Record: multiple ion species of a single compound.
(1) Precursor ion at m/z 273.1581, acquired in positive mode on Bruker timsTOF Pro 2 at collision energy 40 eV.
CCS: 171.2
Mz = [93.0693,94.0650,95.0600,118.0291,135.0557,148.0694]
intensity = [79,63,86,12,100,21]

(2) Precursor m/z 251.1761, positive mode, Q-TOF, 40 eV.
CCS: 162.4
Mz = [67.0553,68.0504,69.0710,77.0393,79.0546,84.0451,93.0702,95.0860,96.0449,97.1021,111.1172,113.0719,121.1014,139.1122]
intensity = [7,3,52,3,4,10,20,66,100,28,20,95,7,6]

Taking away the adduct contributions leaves 250.1689 from 273.1581 as [M+Na]+, 250.1688 from 251.1761 as [M+H]+.
FORMULA	C14H22N2O2
FRAGMENTS	from the [M+H]+ precursor, 113.0719 C5H9N2O+; 97.1021 C7H13+; 96.0449 C5H6NO+; 95.0860 C7H11+; 69.0710 C5H9+
SMILES	Cc1conc1CNC(=O)CC1CCCCC1C
